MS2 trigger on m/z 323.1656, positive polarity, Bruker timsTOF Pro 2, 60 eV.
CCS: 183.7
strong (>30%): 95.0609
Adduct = [M+H]+
Neutral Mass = 322.1576
Candidate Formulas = C14H22N6OS (+2.3 ppm), C21H22O3 (+4.4 ppm), C18H26O3S (-6.0 ppm); 35 CHNOPSFCl formulas within 10 ppm
Formula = C14H22N6OS
Smiles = Cn1cc(CN(C)CC(=O)Nc2nnc(CC(C)C)s2)cn1
Name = 2-{methyl[(1-methyl-1H-pyrazol-4-yl)methyl]amino}-N-[5-(2-methylpropyl)-1,3,4-thiadiazol-2-yl]acetamide
